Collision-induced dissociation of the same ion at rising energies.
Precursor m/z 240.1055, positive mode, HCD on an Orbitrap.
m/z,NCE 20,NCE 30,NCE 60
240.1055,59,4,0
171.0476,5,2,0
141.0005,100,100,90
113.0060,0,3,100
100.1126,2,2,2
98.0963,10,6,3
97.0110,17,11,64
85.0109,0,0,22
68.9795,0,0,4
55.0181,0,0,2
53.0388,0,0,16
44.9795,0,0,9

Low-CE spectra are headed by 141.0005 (C6H5O2S+); high-CE spectra are headed by 113.0060 (C5H5OS+).
Q: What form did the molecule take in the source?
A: [M+H]+
Q: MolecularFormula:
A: C12H17NO2S
Q: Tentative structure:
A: CC1CCCN(Cc2ccc(C(=O)O)s2)C1
